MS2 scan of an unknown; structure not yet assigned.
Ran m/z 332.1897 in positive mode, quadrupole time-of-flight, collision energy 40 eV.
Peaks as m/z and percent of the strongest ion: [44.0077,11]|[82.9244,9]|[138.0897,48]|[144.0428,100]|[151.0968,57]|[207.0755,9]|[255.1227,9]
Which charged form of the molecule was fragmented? [M+H]+
Neutral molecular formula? C16H29NO4S
Functional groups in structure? amide
Putative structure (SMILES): CC1CCCCC1OCCNC(=O)C1(S(C)(=O)=O)CCCC1
Common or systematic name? 1-methanesulfonyl-N-{2-[(2-methylcyclohexyl)oxy]ethyl}cyclopentane-1-carboxamide
